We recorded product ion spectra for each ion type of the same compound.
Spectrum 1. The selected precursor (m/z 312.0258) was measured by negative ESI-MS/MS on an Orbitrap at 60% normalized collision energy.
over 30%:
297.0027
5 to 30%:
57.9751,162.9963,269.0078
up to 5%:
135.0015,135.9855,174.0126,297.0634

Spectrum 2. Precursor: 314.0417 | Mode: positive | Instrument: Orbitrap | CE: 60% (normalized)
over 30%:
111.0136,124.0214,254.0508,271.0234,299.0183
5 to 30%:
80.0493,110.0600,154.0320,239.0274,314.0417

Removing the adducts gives 313.0331 from 312.0258 as [M-H]-; 313.0344 from 314.0417 as [M+H]+.
1. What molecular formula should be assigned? C15H11N3OS2
2. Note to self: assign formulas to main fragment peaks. from the [M-H]- precursor, 297.0027 C14H7N3OS2-, 162.9963 C7H3N2OS-, 135.0015 C6H3N2S-
3. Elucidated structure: COc1ccc2nc(Nc3nc4ccccc4s3)sc2c1
